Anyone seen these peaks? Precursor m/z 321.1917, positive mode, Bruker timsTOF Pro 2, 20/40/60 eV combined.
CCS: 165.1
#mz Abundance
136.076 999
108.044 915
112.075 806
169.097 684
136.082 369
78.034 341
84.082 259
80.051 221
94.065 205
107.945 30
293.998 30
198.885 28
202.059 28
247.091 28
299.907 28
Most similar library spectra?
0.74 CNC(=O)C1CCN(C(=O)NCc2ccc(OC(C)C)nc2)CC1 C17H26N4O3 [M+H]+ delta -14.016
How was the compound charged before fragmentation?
[M+H]+
MolecularFormula:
C16H24N4O3
Assign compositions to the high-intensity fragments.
136.076 C8H10NO+, 112.075 C6H10NO+, 108.044 C6H6NO+
Which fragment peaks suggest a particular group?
84.082 = tetrahydropyridinium (piperidine type)
Resolved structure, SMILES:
c1cnc(OCC)c(CNC(=O)N2CCC(C(=O)NC)CC2)c1
